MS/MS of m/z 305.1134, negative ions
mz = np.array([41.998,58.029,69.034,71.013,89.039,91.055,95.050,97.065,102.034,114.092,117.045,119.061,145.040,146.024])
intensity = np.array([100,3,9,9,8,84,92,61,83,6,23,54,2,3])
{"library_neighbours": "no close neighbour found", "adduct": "[M-H]-", "neutral_mass": "306.1216", "formula": "C15H18N2O5", "diagnostic_ions": "41.998 = cyanate", "rdbe": "8", "class": "Benzoic acids and derivatives", "groups": "carboxylic acid, amide, benzene ring", "name": "IDE1", "smiles": "O=C(O)CCCCCC(=O)NN=Cc1ccccc1C(=O)O", "instrument": "Orbitrap ID-X", "collision_energy": "NCE 60%"}
